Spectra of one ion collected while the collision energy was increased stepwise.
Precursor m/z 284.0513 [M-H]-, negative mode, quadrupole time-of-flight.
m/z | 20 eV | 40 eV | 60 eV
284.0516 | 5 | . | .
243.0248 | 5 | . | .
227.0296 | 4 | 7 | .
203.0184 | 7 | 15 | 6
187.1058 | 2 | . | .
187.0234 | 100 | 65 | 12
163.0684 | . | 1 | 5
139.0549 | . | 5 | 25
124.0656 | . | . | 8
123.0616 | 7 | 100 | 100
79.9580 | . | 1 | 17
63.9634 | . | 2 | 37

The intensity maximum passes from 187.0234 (C8H8FO2S-) at low energy to 123.0616 (C8H8F-) at high energy.
{"formula": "C11H12FN3O3S", "smiles": "Cc1cc(S(=O)(=O)Nc2nonc2C)cc(C)c1F"}
